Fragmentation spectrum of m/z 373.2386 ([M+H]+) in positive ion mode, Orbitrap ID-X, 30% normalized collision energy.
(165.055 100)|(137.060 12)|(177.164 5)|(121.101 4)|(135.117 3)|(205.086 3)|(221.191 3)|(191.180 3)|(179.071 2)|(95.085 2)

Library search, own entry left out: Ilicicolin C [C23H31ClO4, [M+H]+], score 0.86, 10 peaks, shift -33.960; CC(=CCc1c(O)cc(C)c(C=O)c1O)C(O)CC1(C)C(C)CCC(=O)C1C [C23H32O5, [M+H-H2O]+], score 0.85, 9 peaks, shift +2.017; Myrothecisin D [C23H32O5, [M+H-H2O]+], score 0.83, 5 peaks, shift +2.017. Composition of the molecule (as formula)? C23H32O4. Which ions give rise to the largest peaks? 177.164 C13H21+, 165.055 C9H9O3+, 137.060 C8H9O2+. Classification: Carbonyl compounds. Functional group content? ketone, aldehyde, phenol, benzene ring. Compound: LL-Z1272.Episilon. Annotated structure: CC(=CCc1c(O)cc(C)c(C=O)c1O)CCC1(C)C(C)CCC(=O)C1C.
